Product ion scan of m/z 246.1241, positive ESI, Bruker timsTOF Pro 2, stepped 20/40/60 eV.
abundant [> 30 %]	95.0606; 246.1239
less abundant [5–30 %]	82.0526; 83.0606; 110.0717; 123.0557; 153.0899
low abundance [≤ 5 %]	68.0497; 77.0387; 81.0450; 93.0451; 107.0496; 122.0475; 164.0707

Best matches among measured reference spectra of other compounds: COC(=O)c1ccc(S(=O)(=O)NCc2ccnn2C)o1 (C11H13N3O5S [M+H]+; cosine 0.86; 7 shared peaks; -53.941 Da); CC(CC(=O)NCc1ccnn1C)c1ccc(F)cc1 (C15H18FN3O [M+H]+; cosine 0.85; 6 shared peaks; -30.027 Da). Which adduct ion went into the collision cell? [M+H]+. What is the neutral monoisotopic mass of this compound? 245.1164. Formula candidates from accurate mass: C13H15N3O2 (+1.6 ppm), C8H18F3N3S (-2.2 ppm), C8H15F4N3O (+6.9 ppm); 10 CHNOPSFCl formulas within 10 ppm. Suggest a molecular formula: C13H15N3O2. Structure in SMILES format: Cn1nccc1CNC(=O)COc1ccccc1.
